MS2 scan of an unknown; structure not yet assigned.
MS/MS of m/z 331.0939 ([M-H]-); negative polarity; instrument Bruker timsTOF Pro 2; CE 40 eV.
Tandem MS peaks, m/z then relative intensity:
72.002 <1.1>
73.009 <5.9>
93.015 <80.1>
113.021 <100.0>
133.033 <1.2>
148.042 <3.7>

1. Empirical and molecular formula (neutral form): C14H18F2N2O3S
2. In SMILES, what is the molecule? CC1(CS(=O)(=O)NCCNC(=O)c2c(F)cccc2F)CC1
